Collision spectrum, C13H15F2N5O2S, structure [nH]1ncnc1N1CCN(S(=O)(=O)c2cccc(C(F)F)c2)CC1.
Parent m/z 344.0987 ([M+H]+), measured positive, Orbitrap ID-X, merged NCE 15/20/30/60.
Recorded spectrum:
# 质荷比 | 相对强度 (%) | 归属
57.0571 | 5.1 | C3H7N+
68.0492 | 33.4 | C4H6N+
69.0570 | 8.0 | C4H7N+
83.0475 | 6.3 | 
84.0428 | 3.0 | C2H4N4+
85.0506 | 63.9 | C2H5N4+
97.0506 | 11.7 | C3H5N4+
98.0584 | 9.9 | C3H6N4+
110.0585 | 15.7 | C4H6N4+
111.0663 | 25.1 | C4H7N4+
136.0615 | 5.8 | C5H6N5+
138.0772 | 14.5 | C5H8N5+
151.0852 | 18.4 | C6H9N5+
153.1008 | 22.7 | C6H11N5+
324.0924 | 3.7 | C13H15FN5O2S+
344.0987 | 100.0 | C13H16F2N5O2S+
